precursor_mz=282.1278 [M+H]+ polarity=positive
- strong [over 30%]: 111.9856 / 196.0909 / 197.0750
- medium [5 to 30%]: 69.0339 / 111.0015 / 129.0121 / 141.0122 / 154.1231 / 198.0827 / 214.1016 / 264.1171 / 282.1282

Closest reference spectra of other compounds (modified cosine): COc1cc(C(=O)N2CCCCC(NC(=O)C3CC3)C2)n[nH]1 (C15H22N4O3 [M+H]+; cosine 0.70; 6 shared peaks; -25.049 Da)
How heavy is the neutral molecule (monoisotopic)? 281.1198
Formulas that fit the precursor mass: C13H19N3O2S (+2.6 ppm), C12H24ClNO2S (-3.9 ppm), C11H21FNO4P (+4.6 ppm); 20 CHNOPSFCl formulas within 10 ppm
Deduce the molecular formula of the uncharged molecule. C13H19N3O2S
Anyone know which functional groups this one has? amide, thiazole
SMILES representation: CC(C)C(CNC(=O)C1CC1)NC(=O)c1cscn1
Compound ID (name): N-[1-(cyclopropylformamido)-3-methylbutan-2-yl]-1,3-thiazole-4-carboxamide
Instrument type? Bruker timsTOF Pro 2
Collision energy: stepped 20/40/60 eV
CCS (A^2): 165.2
